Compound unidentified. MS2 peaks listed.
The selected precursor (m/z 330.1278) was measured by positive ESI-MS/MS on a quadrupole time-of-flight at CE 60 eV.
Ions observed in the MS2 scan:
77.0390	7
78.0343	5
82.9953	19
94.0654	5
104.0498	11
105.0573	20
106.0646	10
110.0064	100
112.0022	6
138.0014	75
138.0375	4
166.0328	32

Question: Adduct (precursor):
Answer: [M+H]+
Question: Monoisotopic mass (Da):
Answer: 329.1198
Question: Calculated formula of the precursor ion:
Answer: C17H20N3O2S+
Question: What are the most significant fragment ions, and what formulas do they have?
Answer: 166.0328 C8H8NOS+; 138.0014 C6H4NOS+; 110.0064 C5H4NS+; 106.0646 C7H8N+; 105.0573 C7H7N+; 104.0498 C7H6N+; 78.0343 C5H4N+; 77.0390 C6H5+
Question: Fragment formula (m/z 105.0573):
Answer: C7H7N+
Question: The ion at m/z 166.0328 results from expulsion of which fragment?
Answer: C9H12N2O
Question: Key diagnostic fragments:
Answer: 77.0390 = phenyl
Question: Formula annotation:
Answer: C17H19N3O2S
Question: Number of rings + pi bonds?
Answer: 10
Question: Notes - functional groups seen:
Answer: amide, thioether, benzene ring, pyridine
Question: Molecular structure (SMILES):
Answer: CCSc1ccc(C(=O)Nc2ccc(CNC(C)=O)cc2)cn1
